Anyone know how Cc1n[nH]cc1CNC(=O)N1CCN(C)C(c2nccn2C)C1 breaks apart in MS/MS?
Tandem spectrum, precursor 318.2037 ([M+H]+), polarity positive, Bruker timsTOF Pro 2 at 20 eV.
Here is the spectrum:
m, 5-30%: 95.061 [C5H7N2+], 99.092 [C5H11N2+], 142.098 [C6H12N3O+], 207.124 [C10H15N4O+], 224.151 [C10H18N5O+], 236.151 [C11H18N5O+]
s, above 30% of base peak: 83.061 [C4H7N2+], 154.098 [C7H12N3O+], 181.145 [C9H17N4+], 318.204 [C15H24N7O+]
CCS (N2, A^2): 173.4
